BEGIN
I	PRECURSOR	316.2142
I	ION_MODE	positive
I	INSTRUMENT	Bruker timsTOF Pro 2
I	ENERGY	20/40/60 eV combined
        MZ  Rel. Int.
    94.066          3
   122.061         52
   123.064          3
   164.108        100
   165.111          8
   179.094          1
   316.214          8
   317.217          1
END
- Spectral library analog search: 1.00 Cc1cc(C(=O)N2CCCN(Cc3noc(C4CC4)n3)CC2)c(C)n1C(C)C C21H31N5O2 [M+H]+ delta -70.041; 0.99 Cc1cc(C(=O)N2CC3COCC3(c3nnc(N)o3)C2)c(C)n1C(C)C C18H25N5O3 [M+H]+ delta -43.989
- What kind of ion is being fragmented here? [M+H]+
- Provide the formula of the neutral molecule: C17H25N5O
- Assign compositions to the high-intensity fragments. 164.108 C10H14NO+, 122.061 C7H8NO+, 94.066 C6H8N+
- Putative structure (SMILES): Cc1cc(C(=O)NCCc2nncn2C2CC2)c(C)n1C(C)C
